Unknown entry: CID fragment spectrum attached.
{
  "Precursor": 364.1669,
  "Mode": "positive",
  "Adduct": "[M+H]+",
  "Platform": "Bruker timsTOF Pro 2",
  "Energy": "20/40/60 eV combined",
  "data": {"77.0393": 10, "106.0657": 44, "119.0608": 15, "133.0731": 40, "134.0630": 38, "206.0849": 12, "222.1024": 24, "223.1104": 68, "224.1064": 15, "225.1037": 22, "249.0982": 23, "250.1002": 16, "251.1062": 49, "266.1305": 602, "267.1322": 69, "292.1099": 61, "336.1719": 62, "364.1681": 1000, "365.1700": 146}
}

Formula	C21H21N3O3
Smiles	C1CCOC1C(=O)Nc1cc(-c2cccc(OC)c2)nn1-c1ccccc1
